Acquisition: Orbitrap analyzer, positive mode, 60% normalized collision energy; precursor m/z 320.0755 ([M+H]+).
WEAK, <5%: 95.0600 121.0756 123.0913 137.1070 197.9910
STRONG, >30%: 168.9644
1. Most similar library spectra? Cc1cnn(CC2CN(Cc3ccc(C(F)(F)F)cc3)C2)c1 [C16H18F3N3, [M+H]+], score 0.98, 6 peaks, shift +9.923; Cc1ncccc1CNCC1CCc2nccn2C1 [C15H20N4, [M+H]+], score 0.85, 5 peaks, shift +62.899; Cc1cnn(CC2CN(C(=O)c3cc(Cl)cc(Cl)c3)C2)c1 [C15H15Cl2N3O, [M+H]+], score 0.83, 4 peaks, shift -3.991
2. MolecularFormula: C15H18BrN3
3. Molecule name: 1-({1-[(3-bromophenyl)methyl]azetidin-3-yl}methyl)-4-methyl-1H-pyrazole
4. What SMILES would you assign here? Cc1cnn(CC2CN(Cc3cccc(Br)c3)C2)c1
